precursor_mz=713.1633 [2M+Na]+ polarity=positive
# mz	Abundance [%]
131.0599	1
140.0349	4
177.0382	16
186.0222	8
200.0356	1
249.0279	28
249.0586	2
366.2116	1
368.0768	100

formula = C13H14F3N5OS
smiles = CC(SCc1nnnn1-c1ccccc1)C(=O)NCC(F)(F)F
name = 2-{[(1-phenyl-1H-1,2,3,4-tetrazol-5-yl)methyl]sulfanyl}-N-(2,2,2-trifluoroethyl)propanamide
instrument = Bruker timsTOF Pro 2
collision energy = 60 eV
ccs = 251.7
